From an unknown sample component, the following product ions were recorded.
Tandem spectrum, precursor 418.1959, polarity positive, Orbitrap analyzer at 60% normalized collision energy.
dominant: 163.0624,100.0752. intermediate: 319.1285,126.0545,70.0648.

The [M+H]+ assignment implies a neutral mass of 418.1959 - 1.0073 = 417.1886 Da.
Formula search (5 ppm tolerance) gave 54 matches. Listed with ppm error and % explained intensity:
C15H28N7O5P -0.8 ppm, 100%
C16H28ClN7O4 -1.2 ppm, 100%
C11H25F2N9O6 -2.3 ppm, 100%
C21H27N3O6 -3.3 ppm, 100%
Candidate C21H27N3O6 preferred (-3.3 ppm, RDBE 10); candidates such as C15H28N7O5P achieve the same coverage only with more heteroatom kinds.
Subformula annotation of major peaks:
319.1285 C16H19N2O5+, loss of C5H9NO
163.0624 C9H9NO2+, loss of C12H19N2O4
126.0545 C6H8NO2+, loss of C15H20N2O4
100.0752 C5H10NO+, loss of C16H18N2O5; methylene-morpholinium
70.0648 C4H8N+, loss of C17H20N2O6
Fragment-to-structure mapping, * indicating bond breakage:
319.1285 *c1cc(=O)c(OC)cn1CC(=O)Nc1ccc(OC)c(OC)c1
126.0545 *c1cc(=O)c(OC)cn1*
100.0752 *CN1CCOCC1
Correct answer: COc1ccc(NC(=O)Cn2cc(OC)c(=O)cc2CN2CCOCC2)cc1OC with formula C21H27N3O6
